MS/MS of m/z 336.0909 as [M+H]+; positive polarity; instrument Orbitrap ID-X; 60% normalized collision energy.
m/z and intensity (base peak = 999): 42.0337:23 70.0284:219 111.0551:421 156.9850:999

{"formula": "C16H15ClFN3O2", "smiles": "Cc1nccc(OC2CCN(C(=O)c3c(F)cccc3Cl)C2)n1"}
